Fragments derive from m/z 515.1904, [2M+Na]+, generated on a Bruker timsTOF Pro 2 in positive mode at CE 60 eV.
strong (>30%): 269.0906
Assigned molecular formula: C13H14N2O3
